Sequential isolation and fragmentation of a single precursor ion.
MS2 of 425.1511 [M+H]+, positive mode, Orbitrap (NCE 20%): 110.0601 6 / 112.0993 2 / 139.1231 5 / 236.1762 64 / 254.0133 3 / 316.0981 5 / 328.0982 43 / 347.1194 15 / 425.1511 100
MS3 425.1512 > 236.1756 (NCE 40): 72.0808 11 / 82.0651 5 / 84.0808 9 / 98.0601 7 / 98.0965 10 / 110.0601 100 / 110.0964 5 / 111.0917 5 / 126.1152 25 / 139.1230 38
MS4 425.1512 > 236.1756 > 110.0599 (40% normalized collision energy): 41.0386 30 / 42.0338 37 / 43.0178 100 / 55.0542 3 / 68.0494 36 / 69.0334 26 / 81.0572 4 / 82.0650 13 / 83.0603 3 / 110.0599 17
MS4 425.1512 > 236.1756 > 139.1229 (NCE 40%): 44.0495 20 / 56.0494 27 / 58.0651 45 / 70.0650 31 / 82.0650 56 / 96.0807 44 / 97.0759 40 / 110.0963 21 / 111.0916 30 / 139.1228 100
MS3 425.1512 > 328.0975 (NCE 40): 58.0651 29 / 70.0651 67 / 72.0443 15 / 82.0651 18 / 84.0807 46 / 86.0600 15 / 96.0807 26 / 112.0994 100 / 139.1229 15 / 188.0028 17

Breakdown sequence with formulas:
C20H27Cl2N4O2+ -(C7H5Cl2NO)-> C13H22N3O+ -(C7H14N2)-> C6H8NO+
C20H27Cl2N4O2+ -(C7H5Cl2NO)-> C13H22N3O+ -(C5H7NO)-> C8H15N2+
C20H27Cl2N4O2+ -(C5H7NO)-> C15H20Cl2N3O+
1. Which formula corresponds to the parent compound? C20H26Cl2N4O2
2. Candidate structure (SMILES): Cc1nc(CN2CCCN(C(C)C(=O)Nc3cccc(Cl)c3Cl)CC2)oc1C
